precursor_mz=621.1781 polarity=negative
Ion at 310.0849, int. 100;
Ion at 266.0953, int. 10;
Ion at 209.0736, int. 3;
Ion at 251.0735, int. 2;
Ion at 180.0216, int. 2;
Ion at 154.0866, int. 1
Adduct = [2M-H]-
Neutral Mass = 311.0924
Formula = C15H18ClNO4
Smiles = CN(CC(=O)O)C(=O)C1(c2ccccc2Cl)CCOCC1
Name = 2-{1-[4-(2-chlorophenyl)oxan-4-yl]-N-methylformamido}acetic acid
Instrument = Bruker timsTOF Pro 2
Collision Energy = 40 eV
Ccs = 234.4
